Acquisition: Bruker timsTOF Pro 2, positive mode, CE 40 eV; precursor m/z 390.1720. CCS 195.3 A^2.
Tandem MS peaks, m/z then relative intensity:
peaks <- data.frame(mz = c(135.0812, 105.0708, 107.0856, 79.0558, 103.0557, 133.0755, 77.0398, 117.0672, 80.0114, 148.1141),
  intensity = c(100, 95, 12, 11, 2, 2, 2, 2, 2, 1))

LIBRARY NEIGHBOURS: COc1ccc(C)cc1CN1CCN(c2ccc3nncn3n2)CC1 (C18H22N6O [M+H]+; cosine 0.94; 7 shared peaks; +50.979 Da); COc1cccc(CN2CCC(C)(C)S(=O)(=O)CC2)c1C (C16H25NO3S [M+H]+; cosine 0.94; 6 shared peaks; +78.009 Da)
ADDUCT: [M+Na]+
CANDIDATE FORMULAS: C12H26F5N5S (-0.4 ppm), C19H29NO4S (+2.9 ppm), C14H27ClF5N3 (+3.8 ppm), C17H32ClFNO2P (-4.2 ppm); 47 CHNOPSFCl formulas within 10 ppm
FORMULA: C19H29NO4S
NAME: 2-[(2-methoxy-5-methylphenyl)methanesulfonyl]-N-methyl-N-(2-methylcyclohexyl)acetamide
SMILES: COc1ccc(C)cc1CS(=O)(=O)CC(=O)N(C)C1CCCCC1C
